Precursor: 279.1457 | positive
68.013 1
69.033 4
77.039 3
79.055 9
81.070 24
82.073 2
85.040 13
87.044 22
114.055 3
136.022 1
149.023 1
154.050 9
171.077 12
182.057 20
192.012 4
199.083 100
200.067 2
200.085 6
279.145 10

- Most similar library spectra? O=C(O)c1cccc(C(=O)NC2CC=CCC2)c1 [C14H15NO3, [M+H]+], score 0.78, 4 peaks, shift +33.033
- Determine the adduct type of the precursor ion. [M+H]+
- Formulas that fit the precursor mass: C13H18N4O3 (+1.9 ppm), C10H19FN4O4 (-2.2 ppm), C11H23N2O4P (-4.0 ppm), C8H18F4N4O2 (+6.6 ppm), C12H22O7 (+6.7 ppm); 12 CHNOPSFCl formulas within 10 ppm
- Elemental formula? C13H18N4O3
- Tentative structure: CC1(NC(=O)c2cn(C3COCC3O)nn2)CC=CC1
- Instrument: Bruker timsTOF Pro 2
- Collision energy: stepped 20/40/60 eV
- Collision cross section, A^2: 167.7
